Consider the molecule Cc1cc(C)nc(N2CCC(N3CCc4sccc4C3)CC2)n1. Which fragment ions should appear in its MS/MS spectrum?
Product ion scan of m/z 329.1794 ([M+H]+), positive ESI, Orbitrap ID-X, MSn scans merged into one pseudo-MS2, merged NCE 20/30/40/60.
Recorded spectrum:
<peaks>
mz[329.1793]=10 "C18H25N4S+"
mz[190.1338]=89 "C11H16N3+"
mz[162.1024]=21 "C9H12N3+"
mz[150.1025]=33 "C8H12N3+"
mz[136.0868]=100 "C7H10N3+"
mz[109.0759]=4 "C6H9N2+"
mz[107.0603]=8 "C6H7N2+"
mz[94.0650]=6 "C6H8N+"
mz[82.0650]=3 "C5H8N+"
mz[80.0493]=3 "C5H6N+"
mz[67.0289]=41
mz[66.0337]=8 "C4H4N+"
mz[55.0541]=2 "C4H7+"
mz[53.0385]=4 "C4H5+"
mz[42.0338]=3 "C2H4N+"
</peaks>
